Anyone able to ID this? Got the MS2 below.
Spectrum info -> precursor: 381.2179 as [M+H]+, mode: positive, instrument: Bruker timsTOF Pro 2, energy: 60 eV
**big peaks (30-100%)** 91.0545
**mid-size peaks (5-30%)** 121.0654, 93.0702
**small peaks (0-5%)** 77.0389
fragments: 121.0654 C8H9O+, 93.0702 C7H9+, 91.0545 C7H7+
diagnostic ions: 91.0545 = benzyl/tropylium
formula: C23H28N2O3
rdbe: 11
groups: amide; methoxy; tertiary amine; benzene ring; piperazine
smiles: COc1ccccc1CN1CCN(C(=O)CC2CCOc3ccccc32)CC1
name: 2-(3,4-dihydro-2H-1-benzopyran-4-yl)-1-{4-[(2-methoxyphenyl)methyl]piperazin-1-yl}ethan-1-one
